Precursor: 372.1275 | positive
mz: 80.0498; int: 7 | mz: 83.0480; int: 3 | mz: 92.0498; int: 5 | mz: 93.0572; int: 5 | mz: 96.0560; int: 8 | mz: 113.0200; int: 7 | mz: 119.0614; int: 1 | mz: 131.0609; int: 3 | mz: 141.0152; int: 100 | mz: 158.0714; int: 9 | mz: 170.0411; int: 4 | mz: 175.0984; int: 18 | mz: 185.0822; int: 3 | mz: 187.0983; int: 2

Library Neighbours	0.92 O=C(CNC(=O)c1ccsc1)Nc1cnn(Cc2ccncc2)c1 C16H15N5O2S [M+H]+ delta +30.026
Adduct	[M+H]+
Neutral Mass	371.1194
Candidate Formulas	C18H15F2N5O2 (+2.3 ppm), C17H17N5O5 (-7.4 ppm), C17H23ClFN3OS (-8.7 ppm), C16H14F5N5 (+8.9 ppm); 102 CHNOPSFCl formulas within 10 ppm
Formula	C18H15F2N5O2
Precursor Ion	C18H16F2N5O2+
Smiles	O=C(CNC(=O)c1cc(F)cc(F)c1)Nc1cnn(Cc2ccncc2)c1
Name	2-[(3,5-difluorophenyl)formamido]-N-{1-[(pyridin-4-yl)methyl]-1H-pyrazol-4-yl}acetamide
Instrument	Bruker timsTOF Pro 2
Collision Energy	40 eV
Ccs	199.3
